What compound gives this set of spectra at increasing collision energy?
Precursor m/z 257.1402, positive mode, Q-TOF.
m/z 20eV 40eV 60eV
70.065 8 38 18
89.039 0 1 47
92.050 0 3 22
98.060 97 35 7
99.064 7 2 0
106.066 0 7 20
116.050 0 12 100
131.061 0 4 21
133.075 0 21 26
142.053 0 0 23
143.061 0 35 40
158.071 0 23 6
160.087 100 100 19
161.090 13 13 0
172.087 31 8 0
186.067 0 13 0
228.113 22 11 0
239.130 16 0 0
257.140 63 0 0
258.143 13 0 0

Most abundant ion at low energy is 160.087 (C9H10N3+); at high energy it is 116.050 (C8H6N+).
1. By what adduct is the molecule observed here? [M+H]+
2. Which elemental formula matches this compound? C14H16N4O
3. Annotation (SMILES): O=C(Nc1cccc(-c2cc[nH]n2)c1)C1CCNC1
4. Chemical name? N-[3-(1H-pyrazol-3-yl)phenyl]pyrrolidine-3-carboxamide
